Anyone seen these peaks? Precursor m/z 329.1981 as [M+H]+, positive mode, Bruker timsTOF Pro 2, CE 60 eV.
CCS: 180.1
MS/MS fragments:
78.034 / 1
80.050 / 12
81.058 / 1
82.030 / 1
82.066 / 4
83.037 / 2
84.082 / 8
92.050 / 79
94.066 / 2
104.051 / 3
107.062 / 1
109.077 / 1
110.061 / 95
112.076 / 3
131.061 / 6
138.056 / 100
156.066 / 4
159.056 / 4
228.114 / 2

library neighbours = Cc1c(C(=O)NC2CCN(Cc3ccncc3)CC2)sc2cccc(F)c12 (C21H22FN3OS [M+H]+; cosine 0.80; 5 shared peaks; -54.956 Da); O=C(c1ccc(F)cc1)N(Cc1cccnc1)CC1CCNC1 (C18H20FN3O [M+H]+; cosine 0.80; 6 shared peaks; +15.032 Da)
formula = C18H24N4O2
diagnostic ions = 84.082 = tetrahydropyridinium (piperidine type)
smiles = CCCc1nc(C(=O)N(Cc2ccccn2)C2CCNCC2)co1
